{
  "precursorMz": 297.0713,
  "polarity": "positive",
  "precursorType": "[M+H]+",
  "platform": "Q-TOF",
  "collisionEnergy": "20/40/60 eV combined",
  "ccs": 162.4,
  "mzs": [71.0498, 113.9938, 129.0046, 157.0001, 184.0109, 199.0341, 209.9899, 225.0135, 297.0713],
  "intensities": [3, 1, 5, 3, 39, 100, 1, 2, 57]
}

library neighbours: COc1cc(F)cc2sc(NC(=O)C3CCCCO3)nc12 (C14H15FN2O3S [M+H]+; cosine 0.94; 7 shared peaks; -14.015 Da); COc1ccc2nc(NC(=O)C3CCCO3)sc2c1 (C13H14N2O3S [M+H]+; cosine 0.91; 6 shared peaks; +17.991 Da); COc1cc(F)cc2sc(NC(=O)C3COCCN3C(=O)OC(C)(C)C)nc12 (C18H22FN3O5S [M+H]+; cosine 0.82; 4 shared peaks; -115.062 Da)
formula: C13H13FN2O3S
groups: amide; methoxy; benzene ring; thiazole; aryl fluoride
smiles: COc1cc(F)cc2sc(NC(=O)C3CCCO3)nc12
